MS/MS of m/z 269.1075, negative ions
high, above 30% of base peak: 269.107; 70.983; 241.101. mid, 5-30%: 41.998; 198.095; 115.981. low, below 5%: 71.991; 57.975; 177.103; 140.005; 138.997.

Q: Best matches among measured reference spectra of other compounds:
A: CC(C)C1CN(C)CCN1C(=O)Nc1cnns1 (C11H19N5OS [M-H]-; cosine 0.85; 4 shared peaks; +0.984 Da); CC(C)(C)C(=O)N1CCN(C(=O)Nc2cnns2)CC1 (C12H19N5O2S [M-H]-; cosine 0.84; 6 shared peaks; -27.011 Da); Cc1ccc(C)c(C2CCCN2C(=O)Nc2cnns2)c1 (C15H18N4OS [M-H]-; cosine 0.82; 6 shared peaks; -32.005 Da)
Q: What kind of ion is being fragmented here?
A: [M-H]-
Q: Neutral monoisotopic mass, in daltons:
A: 270.1150
Q: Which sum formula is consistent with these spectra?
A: C11H18N4O2S
Q: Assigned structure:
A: O=C(Nc1cnns1)N1CCOCC1CC(C)C
Q: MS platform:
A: Orbitrap ID-X
Q: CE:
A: NCE 20
